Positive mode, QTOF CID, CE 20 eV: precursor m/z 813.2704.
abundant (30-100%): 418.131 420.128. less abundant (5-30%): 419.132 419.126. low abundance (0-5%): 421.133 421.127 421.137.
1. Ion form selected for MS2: [2M+Na]+
2. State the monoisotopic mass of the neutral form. 395.1401
3. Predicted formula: C22H22ClN3O2
